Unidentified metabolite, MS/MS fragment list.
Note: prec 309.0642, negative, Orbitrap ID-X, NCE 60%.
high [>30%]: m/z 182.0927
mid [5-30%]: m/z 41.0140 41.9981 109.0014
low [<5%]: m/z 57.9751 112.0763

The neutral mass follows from [M-H]- as 309.0642 + 1.0073 = 310.0715 Da.
formula_candidates=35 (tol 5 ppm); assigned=C10H13F3N4O2S; error=+1.1 ppm; rdbe=5
The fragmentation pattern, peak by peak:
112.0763 C6H10NO-, loss of C4H2F3N3OS
41.9981 CNO-, loss of C9H12F3N3OS; cyanate
41.0140 CHN2-, loss of C9H11F3N2O2S
Observed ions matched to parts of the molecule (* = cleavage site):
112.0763 *N1CCC(CO)CC1
Compound: O=C(Nc1nnc(C(F)(F)F)s1)N1CCC(CO)CC1; Formula: C10H13F3N4O2S
A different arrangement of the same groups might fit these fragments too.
